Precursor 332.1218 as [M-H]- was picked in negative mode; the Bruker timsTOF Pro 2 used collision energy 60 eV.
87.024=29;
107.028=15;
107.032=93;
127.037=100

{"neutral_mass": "333.1289", "formula": "C17H17F2N3O2", "fragments": "127.037 C7H5F2-, 107.028 C7H4F-, 87.024 C7H3-", "name": "2-(3,4-difluorophenyl)-N-({methyl[(pyridin-4-yl)methyl]carbamoyl}methyl)acetamide", "smiles": "CN(Cc1ccncc1)C(=O)CNC(=O)Cc1ccc(F)c(F)c1"}
